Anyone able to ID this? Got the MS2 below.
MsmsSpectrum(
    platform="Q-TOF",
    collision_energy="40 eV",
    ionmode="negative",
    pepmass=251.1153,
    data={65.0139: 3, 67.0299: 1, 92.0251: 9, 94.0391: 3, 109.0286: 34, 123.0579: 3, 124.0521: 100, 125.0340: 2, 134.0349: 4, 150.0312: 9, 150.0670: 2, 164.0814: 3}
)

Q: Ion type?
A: [M-H]-
Q: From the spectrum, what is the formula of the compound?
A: C11H16N4O3
Q: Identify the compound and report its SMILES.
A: c1cc(NC(=O)N(CCO)C2CC2)nc(OC)n1
